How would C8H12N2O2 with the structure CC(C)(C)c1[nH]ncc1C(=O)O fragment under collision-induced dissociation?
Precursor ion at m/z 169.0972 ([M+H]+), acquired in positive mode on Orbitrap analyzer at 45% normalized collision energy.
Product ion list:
strong (>30%): 57.070 [C4H9+] 69.044 [C3H5N2+]
medium (5-30%): 41.038 [C3H5+] 42.034 95.024 [C4H3N2O+] 109.076 [C6H9N2+] 113.034 [C4H5N2O2+] 135.055 [C7H7N2O+] 169.097 [C8H13N2O2+]
weak (<5%): 68.013 68.049 70.028 80.049 139.050 [C6H7N2O2+] 154.073 [C7H10N2O2+]
